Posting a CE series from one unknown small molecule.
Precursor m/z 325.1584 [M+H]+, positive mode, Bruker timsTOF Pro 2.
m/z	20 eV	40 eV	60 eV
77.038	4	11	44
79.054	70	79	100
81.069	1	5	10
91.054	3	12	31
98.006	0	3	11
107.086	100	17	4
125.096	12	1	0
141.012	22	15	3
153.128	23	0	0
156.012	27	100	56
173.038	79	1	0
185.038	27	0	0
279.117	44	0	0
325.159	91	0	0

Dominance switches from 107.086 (C8H11+) to 79.054 (C6H7+) across the collision energy range.
- Annotate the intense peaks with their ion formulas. 279.117 C14H19N2O2S+, 185.038 C7H9N2O2S+, 156.012 C6H6NO2S+, 153.128 C10H17O+, 141.012 C5H5N2OS+, 125.096 C8H13O+, 107.086 C8H11+, 98.006 C4H4NS+
- Give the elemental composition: C16H24N2O3S
- Proposed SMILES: CCOC1CC(NC(=O)c2csc(COC)n2)C12CCCC2
- Identity: N-{3-ethoxyspiro[3.4]octan-1-yl}-2-(methoxymethyl)-1,3-thiazole-4-carboxamide
